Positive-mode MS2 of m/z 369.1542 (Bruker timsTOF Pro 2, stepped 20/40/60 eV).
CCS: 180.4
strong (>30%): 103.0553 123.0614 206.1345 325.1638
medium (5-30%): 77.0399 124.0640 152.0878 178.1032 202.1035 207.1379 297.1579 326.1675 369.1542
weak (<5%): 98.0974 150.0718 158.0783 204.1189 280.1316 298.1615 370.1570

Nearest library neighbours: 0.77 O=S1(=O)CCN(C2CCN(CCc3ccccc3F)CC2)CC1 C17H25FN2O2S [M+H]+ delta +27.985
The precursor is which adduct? [M+H]+
Mass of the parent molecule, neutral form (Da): 368.1460
So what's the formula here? C17H19F3N4O2
2D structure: C(Cc1cccc(F)c1)N1CCC(n2nnc(C(=O)O)c2C(F)F)CC1
